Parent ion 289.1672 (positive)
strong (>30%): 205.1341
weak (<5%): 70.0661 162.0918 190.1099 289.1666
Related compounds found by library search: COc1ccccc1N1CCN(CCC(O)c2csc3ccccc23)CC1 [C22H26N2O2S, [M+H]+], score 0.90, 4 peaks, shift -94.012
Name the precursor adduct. [M+H]+
So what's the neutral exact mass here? 288.1586
Which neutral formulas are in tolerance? C8H20N10S (+2.1 ppm), C15H20N4O2 (+4.5 ppm), C15H28OS2 (+6.1 ppm); 18 CHNOPSFCl formulas within 10 ppm
Formula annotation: C15H20N4O2
Assign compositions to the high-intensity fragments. 205.1341 C12H17N2O+
Structure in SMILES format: COc1cccc(N2CCN(Cc3nnc(C)o3)CC2)c1
MS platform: Bruker timsTOF Pro 2
Collision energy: 20 eV
